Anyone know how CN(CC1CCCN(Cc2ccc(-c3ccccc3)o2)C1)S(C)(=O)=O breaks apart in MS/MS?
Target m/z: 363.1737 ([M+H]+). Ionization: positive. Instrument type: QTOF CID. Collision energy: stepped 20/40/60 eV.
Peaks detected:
127.055 ... 5 "C10H7+"
128.063 ... 14 "C10H8+"
129.070 ... 8 "C10H9+"
157.066 ... 100 "C11H9O+"
Ion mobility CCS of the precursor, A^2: 187.7
